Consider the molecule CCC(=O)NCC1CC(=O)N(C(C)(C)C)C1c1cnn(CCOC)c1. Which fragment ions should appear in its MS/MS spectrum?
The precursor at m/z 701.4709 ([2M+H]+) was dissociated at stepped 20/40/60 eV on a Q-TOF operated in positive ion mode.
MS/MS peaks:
96.0445 = 3 = C5H6NO+; 210.1243 = 18 = C10H16N3O2+; 222.1244 = 72 = C11H16N3O2+;
266.1869 = 18 = C14H24N3O2+; 278.1861 = 52 = C15H24N3O2+; 295.1760 = 3 = C14H23N4O3+;
351.2393 = 100 = C18H31N4O3+
